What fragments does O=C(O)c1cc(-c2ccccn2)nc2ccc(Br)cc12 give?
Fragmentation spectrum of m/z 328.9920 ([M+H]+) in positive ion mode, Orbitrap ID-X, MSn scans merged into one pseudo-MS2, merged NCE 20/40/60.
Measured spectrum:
328.9918	100
300.9971	3
285.0023	9
282.9867	12
250.0736	4
238.0737	3
206.0839	31
205.0761	37
204.0682	4
194.0837	3
178.0652	7
177.0573	2
151.0542	2
102.0463	3
96.0443	5
78.0337	2
